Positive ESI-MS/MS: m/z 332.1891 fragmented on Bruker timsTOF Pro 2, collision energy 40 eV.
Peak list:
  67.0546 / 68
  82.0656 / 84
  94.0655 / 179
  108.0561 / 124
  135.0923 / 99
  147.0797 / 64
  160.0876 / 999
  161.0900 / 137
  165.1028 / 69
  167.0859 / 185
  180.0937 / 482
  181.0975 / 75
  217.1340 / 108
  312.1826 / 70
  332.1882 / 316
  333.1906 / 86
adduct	[M+H]+
neutral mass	331.1808
candidate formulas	C16H29NO4S (+0.3 ppm), C17H22FN5O (+3.0 ppm), C18H31Cl2N (-4.6 ppm); 23 CHNOPSFCl formulas within 10 ppm
formula	C17H22FN5O
rdbe	9
smiles	CN(CC1CC(F)CN1c1ccncn1)C(=O)C1(C#N)CCCC1
